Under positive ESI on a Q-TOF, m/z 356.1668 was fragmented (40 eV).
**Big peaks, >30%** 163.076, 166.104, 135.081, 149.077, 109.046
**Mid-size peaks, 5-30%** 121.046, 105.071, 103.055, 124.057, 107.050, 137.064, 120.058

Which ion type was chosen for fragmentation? [M+H]+
Which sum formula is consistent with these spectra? C21H22FNO3
Tentative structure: COc1ccc2c(c1)CC(C(=O)NCC1(c3ccc(F)cc3)CC1)CO2
Title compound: N-{[1-(4-fluorophenyl)cyclopropyl]methyl}-6-methoxy-3,4-dihydro-2H-1-benzopyran-3-carboxamide
